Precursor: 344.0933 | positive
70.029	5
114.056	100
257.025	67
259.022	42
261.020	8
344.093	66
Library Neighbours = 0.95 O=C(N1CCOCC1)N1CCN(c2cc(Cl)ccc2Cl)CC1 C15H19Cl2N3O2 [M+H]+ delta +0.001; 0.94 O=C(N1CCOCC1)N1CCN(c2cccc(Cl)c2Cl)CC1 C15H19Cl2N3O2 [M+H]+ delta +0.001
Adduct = [M+H]+
Formula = C15H19Cl2N3O2
Fragments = 257.025 C11H11Cl2N2O+; 114.056 C5H8NO2+; 70.029 C3H4NO+
Groups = aniline nitrogen, urea, benzene ring, piperazine, morpholine, aryl chloride
Smiles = O=C(N1CCOCC1)N1CCN(c2ccc(Cl)c(Cl)c2)CC1
Instrument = Bruker timsTOF Pro 2
Collision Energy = 20 eV
Ccs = 178.9
